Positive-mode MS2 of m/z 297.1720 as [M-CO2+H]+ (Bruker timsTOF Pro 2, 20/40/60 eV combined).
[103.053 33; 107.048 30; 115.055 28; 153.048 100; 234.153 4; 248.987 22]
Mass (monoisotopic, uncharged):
340.1554
Deduce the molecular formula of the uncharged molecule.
C17H25ClN2O3
Main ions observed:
153.048 C9H10Cl+; 115.055 C9H7+; 103.053 C8H7+
Predicted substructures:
carboxylic acid, tertiary amine, benzene ring, morpholine, aryl chloride
What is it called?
2-[({4-[(4-chloro-2,6-dimethylphenyl)methyl]morpholin-2-yl}methyl)(methyl)amino]acetic acid
What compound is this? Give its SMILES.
CN(CC(=O)O)CC1CN(Cc2c(C)cc(Cl)cc2C)CCO1
